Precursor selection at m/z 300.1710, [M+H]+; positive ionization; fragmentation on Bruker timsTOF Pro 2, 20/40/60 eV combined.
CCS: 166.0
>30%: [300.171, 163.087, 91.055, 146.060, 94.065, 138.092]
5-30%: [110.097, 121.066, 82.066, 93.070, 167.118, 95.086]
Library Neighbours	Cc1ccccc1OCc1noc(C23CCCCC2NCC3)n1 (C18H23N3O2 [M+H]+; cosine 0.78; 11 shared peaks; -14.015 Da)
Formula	C17H21N3O2
Smiles	n1c(COc2ccccc2C)noc1C1CC2CCC1NC2
Name	6-{3-[(2-methylphenoxy)methyl]-1,2,4-oxadiazol-5-yl}-2-azabicyclo[2.2.2]octane
